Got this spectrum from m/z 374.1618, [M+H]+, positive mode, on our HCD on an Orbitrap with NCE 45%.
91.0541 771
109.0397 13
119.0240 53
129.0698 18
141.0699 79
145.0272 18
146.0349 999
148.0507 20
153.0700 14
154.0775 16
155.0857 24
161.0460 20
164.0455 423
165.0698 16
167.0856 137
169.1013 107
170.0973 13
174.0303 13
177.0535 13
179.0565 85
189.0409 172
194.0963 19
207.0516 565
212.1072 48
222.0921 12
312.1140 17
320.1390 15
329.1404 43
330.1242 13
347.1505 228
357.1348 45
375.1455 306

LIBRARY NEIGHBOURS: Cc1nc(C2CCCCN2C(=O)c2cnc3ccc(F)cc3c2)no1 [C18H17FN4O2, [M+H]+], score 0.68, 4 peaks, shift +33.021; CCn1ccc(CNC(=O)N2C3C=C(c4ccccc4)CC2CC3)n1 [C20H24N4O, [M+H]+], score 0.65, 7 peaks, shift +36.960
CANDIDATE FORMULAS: C10H24FN7O5S (+0.4 ppm), C21H19N5O2 (+1.7 ppm), C17H27NO6S (-3.7 ppm); 36 CHNOPSFCl formulas within 5 ppm
FORMULA: C21H19N5O2
FRAGMENTS: 357.1348 C21H17N4O2+; 212.1072 C14H14NO+; 189.0409 C8H5N4O2+; 169.1013 C13H13+; 167.0856 C13H11+; 146.0349 C7H4N3O+; 141.0699 C11H9+; 91.0541 C7H7+
SMILES: NC(=O)c1cnn2c(C(=O)N3C4C=C(c5ccccc5)CC3CC4)ccnc12
